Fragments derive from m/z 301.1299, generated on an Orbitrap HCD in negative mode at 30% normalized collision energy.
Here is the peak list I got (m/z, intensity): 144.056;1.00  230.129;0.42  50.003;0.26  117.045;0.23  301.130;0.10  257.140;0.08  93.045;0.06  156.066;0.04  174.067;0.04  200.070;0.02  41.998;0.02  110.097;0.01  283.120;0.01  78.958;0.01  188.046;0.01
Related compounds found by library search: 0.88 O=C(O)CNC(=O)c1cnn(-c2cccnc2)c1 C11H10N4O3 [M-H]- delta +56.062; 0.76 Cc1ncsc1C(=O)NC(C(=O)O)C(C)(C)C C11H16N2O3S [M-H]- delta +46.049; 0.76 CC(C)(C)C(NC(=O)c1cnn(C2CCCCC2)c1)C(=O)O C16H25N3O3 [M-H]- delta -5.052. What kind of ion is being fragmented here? [M-H]-. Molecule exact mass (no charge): 302.1379. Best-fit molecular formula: C15H18N4O3. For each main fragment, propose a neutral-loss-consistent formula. 257.140 C14H17N4O-; 174.067 C9H8N3O-; 156.066 C7H10NO3-; 144.056 C8H6N3-; 50.003 C3N-. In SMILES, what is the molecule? CCC(C)C(NC(=O)c1cnn(-c2cccnc2)c1)C(=O)O.
